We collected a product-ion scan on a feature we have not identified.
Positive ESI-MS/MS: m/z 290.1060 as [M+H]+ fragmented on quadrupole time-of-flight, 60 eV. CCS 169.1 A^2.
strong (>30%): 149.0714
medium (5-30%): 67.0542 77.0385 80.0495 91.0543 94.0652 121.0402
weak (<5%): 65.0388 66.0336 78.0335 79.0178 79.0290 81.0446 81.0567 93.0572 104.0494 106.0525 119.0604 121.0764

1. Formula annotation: C15H16ClN3O
2. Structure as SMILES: Cc1ccc(NC(=O)c2[nH]nc3c2CCCC3)cc1Cl
3. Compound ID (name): N-(3-chloro-4-methylphenyl)-4,5,6,7-tetrahydro-2H-indazole-3-carboxamide
